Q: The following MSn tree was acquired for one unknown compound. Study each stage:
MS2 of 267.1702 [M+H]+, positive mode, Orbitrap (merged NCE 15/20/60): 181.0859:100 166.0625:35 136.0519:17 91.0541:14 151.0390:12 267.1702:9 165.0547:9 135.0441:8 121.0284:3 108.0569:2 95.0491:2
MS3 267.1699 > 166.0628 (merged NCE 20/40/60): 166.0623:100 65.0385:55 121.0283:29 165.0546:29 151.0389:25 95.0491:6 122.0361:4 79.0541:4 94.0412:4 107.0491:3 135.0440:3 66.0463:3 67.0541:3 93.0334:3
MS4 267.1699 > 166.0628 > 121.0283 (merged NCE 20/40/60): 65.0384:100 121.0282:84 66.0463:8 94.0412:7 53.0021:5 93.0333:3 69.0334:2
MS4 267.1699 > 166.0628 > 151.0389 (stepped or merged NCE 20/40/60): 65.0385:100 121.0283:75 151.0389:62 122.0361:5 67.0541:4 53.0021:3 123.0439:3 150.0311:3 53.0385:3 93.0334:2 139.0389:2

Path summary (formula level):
C14H23N2O3+ -(C5H13N2)-> C9H10O3+ -(C2H5O)-> C7H5O2+
C14H23N2O3+ -(C5H13N2)-> C9H10O3+ -(CH3)-> C8H7O3+
{"formula": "C14H22N2O3", "name": "Trimetazidine", "smiles": "C1CN(Cc2ccc(OC)c(OC)c2OC)CCN1"}
